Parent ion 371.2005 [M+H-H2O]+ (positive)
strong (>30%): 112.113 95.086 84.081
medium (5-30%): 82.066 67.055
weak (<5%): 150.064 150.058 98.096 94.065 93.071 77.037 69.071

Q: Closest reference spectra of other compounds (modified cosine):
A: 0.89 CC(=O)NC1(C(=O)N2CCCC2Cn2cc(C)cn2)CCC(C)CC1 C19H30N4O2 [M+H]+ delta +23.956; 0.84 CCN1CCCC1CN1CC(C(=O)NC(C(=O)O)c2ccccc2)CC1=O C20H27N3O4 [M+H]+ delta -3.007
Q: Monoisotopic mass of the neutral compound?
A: 388.2032
Q: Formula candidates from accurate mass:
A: C18H32N2O5S (+1.5 ppm), C17H34ClFO6 (+2.6 ppm), C21H28F4O2 (+3.2 ppm), C19H25FN6O2 (+3.8 ppm), C12H33N6O4PS (+4.2 ppm); 77 CHNOPSFCl formulas within 10 ppm
Q: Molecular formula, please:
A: C18H32N2O5S
Q: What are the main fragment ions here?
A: 112.113 C7H14N+, 95.086 C7H11+, 84.081 C5H10N+, 82.066 C5H8N+, 67.055 C5H7+
Q: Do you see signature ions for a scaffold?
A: 84.081 = tetrahydropyridinium (piperidine type)
Q: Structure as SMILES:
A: CCCCS(=O)(=O)N1CCC(C(=O)NC2(C(=O)O)CCC(C)CC2)CC1
Q: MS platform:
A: Bruker timsTOF Pro 2
Q: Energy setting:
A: 60 eV
Q: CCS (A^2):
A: 186.3
